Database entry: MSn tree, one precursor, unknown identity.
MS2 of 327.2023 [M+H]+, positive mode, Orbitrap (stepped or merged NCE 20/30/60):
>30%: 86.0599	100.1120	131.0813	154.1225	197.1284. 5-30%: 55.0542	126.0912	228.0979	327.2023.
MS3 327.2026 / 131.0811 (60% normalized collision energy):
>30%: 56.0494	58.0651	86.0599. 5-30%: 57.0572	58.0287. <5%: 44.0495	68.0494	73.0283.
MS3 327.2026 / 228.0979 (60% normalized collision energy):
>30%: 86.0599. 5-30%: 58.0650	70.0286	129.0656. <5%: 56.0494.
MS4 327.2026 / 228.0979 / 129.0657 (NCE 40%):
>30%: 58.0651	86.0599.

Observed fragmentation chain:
C15H27N4O4+, minus C10H16N2O2 gives C5H11N2O2+
C15H27N4O4+, minus C6H13N gives C9H14N3O4+, minus C4H5NO2 gives C5H9N2O2+
Q: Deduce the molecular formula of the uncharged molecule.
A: C15H26N4O4
Q: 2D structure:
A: NC(=O)C1CN(C(=O)NCCC(=O)N2CCCCCC2)CCO1
